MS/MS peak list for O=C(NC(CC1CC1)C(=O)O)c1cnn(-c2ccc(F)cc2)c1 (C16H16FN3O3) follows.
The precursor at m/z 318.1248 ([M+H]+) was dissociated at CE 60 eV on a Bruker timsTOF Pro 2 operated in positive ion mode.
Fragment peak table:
mass = [95.0295,107.0296,114.0344,120.0250,122.0406,133.0454,134.0405,146.0407,147.0362,148.0302,160.0439,161.0514,162.0358,163.0329,189.0465];
I = [561,359,64,86,377,166,999,79,166,76,158,216,209,114,602];
label = ["C6H4F+","","","","","","","C9H5FN+","","","C9H5FN2+","C9H6FN2+","","","C10H6FN2O+"]
Collision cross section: 176.4
